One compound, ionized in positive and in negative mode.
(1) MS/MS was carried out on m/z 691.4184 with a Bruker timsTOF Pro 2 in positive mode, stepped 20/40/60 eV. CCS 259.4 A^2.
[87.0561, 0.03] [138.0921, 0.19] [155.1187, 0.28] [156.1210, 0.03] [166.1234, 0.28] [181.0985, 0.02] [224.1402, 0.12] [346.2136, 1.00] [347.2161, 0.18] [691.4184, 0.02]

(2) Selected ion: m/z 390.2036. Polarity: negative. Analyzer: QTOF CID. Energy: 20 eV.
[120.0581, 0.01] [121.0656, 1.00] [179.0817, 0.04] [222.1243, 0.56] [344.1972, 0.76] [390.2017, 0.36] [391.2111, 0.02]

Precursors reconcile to 345.2056 from 691.4184 as [2M+H]+; 345.2054 from 390.2036 as [M+HCOO]-.
1. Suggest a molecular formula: C19H27N3O3
2. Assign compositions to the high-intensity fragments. from the [M+HCOO]- precursor, 344.1972 C19H26N3O3-; 222.1243 C11H16N3O2-; 179.0817 C9H11N2O2-; 121.0656 C8H9O-
3. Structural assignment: Cc1cc(C)cc(OCCNC(=O)NC2CCC(=O)NC23CCC3)c1
